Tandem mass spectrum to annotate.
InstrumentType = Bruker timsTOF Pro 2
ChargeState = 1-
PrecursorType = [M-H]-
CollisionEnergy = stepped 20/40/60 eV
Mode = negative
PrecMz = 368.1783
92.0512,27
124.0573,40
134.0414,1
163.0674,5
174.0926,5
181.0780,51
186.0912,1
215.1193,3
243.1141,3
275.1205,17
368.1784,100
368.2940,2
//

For [M-H]- the neutral molecule weighs 368.1783 + 1.0073 = 369.1856.
Accurate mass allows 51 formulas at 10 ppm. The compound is C21H24FN3O2 (+0.9 ppm, 11 rings plus double bonds).
Interpretation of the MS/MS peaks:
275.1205 C15H16FN2O2-, loss of C6H7N
215.1193 C13H15N2O-, loss of C8H8FNO
181.0780 C9H10FN2O-, loss of C12H13NO
174.0926 C11H12NO-, loss of C10H11FN2O
163.0674 C9H8FN2-, loss of C12H15NO2
124.0573 C7H7FN-, loss of C14H16N2O2
Likely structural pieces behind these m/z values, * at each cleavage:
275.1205 *C(=O)C1CCN(CC(=O)Nc2cc(F)ccc2C)CC1
215.1193 *CN1CCC(C(=O)Nc2ccccc2)CC1
181.0780 *N(*)CC(=O)Nc1cc(F)ccc1C
124.0573 *Nc1cc(F)ccc1C
The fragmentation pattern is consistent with Cc1ccc(F)cc1NC(=O)CN1CCC(C(=O)Nc2ccccc2)CC1, formula C21H24FN3O2.
Remember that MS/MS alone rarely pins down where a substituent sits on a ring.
